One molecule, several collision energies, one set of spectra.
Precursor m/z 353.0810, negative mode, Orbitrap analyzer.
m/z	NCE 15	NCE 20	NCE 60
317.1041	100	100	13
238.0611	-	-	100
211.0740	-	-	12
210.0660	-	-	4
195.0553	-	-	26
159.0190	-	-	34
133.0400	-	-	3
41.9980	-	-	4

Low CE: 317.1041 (C18H13N4O2-) most intense. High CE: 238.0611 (C13H8N3O2-) most intense.
{"adduct": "[M+Cl]-", "fragments": "317.1041 C18H13N4O2-; 238.0611 C13H8N3O2-", "formula": "C18H14N4O2", "smiles": "O=C(Nc1ccccc1NC(=O)c1ccncc1)c1ccncc1"}
